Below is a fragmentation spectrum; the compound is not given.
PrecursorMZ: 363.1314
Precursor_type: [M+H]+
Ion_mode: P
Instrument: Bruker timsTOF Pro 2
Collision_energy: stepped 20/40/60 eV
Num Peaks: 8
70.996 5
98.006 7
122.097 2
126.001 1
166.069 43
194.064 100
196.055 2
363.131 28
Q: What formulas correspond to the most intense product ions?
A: 194.064 C10H12NOS+; 166.069 C9H12NS+; 98.006 C4H4NS+
Q: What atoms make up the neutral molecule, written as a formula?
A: C17H22N4OS2
Q: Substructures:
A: amide; aniline nitrogen; piperazine; thiazole
Q: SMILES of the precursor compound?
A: Cc1nc(C2CCCC2)sc1C(=O)N1CCN(c2nccs2)CC1
